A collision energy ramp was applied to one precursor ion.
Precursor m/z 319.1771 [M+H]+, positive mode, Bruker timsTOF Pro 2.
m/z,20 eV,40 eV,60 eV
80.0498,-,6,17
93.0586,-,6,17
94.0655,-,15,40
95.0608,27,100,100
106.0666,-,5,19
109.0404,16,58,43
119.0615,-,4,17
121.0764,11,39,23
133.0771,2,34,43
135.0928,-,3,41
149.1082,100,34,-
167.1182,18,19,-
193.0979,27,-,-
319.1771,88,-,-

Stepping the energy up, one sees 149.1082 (C9H13N2+) lose its lead to 95.0608 (C5H7N2+).
FRAGMENTS	193.0979 C10H13N2O2+; 167.1182 C9H15N2O+; 149.1082 C9H13N2+; 135.0928 C8H11N2+; 133.0771 C8H9N2+; 121.0764 C7H9N2+; 119.0615 C7H7N2+; 109.0404 C5H5N2O+
FORMULA	C16H22N4O3
SMILES	CCc1onc(C)c1NC(=O)C1CCCOC1c1cnn(C)c1
NAME	(2R,3R)-N-(5-ethyl-3-methyl-1,2-oxazol-4-yl)-2-(1-methyl-1H-pyrazol-4-yl)oxane-3-carboxamide
